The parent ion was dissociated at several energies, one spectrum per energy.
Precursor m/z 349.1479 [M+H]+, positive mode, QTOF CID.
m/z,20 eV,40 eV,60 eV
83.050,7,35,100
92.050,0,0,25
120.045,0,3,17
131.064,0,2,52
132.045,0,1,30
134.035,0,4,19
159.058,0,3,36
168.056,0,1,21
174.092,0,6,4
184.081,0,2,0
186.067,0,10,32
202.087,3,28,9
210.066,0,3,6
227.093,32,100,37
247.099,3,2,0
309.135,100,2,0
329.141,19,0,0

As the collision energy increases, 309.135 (C17H17N4O2+) gives way to 83.050 (C5H7O+) as the dominant ion.
{"formula": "C17H18F2N4O2", "smiles": "c1(C(F)F)n[nH]c(C)c1NC(=O)c1cccc(NC(=O)C2CC2C)c1"}
